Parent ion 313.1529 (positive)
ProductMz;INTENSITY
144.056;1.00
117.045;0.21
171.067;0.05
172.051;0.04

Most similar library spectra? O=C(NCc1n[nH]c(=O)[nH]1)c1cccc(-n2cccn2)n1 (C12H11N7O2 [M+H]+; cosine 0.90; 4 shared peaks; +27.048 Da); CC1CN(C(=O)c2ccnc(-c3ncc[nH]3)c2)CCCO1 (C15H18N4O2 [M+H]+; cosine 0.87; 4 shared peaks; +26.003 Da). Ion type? [M+H]+. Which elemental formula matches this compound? C14H16N8O. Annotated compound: 6-(1H-pyrazol-1-yl)-N-[1-(1H-1,2,3,4-tetrazol-5-yl)butyl]pyridine-2-carboxamide. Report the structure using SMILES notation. CCCC(NC(=O)c1cccc(-n2cccn2)n1)c1nnn[nH]1. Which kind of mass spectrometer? Bruker timsTOF Pro 2. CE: 40 eV. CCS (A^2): 175.9.
